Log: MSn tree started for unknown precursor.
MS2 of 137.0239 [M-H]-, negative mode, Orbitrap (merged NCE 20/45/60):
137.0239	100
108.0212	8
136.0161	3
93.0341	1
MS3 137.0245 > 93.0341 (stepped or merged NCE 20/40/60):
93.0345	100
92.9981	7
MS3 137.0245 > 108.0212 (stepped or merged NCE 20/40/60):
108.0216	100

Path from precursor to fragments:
C7H5O3- -(CO2)-> C6H5O-
C7H5O3- -(CHO)-> C6H4O2-
What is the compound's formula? C7H6O3
Assigned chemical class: Organooxygen compounds / Carbonyl compounds
What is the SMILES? O=Cc1ccc(O)c(O)c1
Compound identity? 3,4-Dihydroxybenzaldehyde
